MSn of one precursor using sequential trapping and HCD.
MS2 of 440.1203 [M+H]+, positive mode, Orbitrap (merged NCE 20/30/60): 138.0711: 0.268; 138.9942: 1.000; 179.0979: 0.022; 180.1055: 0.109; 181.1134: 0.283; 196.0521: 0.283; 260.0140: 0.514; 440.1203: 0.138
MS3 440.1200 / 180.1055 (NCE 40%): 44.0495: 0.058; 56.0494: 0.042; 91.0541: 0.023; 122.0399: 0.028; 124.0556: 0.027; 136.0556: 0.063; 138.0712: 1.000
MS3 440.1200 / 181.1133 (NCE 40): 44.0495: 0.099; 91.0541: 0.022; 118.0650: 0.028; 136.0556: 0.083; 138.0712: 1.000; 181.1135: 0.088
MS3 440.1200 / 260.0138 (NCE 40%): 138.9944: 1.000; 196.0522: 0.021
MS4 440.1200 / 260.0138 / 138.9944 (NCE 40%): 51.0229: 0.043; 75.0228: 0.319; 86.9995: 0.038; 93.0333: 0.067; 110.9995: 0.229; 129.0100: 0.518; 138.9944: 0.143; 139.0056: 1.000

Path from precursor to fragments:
C20H24ClFN3O3S+, minus C10H10ClNO3S gives C10H14FN2+
Q: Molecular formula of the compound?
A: C20H23ClFN3O3S
Q: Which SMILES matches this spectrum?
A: O=C(NCCCS(=O)(=O)N1CCN(c2ccc(F)cc2)CC1)c1ccc(Cl)cc1
